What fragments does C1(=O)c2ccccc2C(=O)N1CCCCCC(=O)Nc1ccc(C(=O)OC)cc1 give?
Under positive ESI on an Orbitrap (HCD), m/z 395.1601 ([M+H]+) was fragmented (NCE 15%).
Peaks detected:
over 30%	262.1075 244.0970 [C14H14NO3+] 152.0705 [C8H10NO2+]
5 to 30%	395.1599 [C22H23N2O5+] 363.1336 [C21H19N2O4+] 226.0865 [C14H12NO2+] 148.0391 [C8H6NO2+] 97.0646 [C6H9O+]
up to 5%	216.1020 [C13H14NO2+] 176.0342 [C9H6NO3+] 160.0396 [C9H6NO2+] 120.0443 [C7H6NO+] 96.0806 [C6H10N+]
